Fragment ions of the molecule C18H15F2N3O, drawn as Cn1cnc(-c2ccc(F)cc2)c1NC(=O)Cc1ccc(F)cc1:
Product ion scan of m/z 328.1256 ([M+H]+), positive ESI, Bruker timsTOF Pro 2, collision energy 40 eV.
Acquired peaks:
{"peak_mz": [109.045, 124.056, 131.061, 134.041, 136.056, 151.067, 165.083, 190.078, 191.086, 192.094, 218.073, 328.126], "rel_int": [100, 26, 6, 25, 7, 17, 15, 14, 32, 97, 11, 18]}
